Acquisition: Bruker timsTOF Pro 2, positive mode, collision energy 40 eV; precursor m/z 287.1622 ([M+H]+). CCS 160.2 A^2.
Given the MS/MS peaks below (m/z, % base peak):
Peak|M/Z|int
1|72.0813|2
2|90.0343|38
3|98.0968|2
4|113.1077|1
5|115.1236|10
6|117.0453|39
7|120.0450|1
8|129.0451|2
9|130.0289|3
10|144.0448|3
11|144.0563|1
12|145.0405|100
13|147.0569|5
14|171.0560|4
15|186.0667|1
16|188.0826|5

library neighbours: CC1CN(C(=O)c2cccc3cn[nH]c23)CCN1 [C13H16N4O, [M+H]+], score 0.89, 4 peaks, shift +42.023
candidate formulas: C16H21F3O (+1.7 ppm), C14H18N6O (+2.5 ppm), C16H24F2S (-6.1 ppm), C18H22O3 (-6.9 ppm), C16H27ClS (+9.5 ppm); 19 CHNOPSFCl formulas within 10 ppm
formula: C14H18N6O
smiles: CC1CN(C)CCN1C(=O)c1ccccc1-n1cnnn1
